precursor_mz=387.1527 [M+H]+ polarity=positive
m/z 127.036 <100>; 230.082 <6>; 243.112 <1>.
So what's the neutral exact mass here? 386.1442. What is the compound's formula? C21H20F2N2O3. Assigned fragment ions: 230.082 C13H12NO3+, 127.036 C7H5F2+. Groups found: amide, imide, benzene ring, aryl fluoride. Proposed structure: CCCCN1C(=O)c2ccc(C(=O)N(C)Cc3ccc(F)cc3F)cc2C1=O. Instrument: Bruker timsTOF Pro 2. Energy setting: 40 eV. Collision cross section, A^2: 198.1.
